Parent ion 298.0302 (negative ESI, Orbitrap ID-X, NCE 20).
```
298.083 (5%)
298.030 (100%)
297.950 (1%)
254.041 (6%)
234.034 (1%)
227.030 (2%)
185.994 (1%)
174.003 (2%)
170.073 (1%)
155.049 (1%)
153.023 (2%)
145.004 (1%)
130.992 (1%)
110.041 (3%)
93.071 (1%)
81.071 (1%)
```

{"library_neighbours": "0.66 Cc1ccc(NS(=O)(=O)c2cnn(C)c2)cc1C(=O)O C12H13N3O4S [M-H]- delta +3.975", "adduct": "[M-H]-", "candidate_formulas": "C9H12F3N3OS2 (+0.3 ppm), C11H10FN3O4S (-0.4 ppm), C10H8F2N5O2P (-3.0 ppm), C12H6FN7S (-4.9 ppm); 30 CHNOPSFCl formulas within 5 ppm", "formula": "C11H10FN3O4S", "smiles": "O=S(=O)(Nc1ccc(C(=O)O)cc1F)c1cnn(C)c1"}
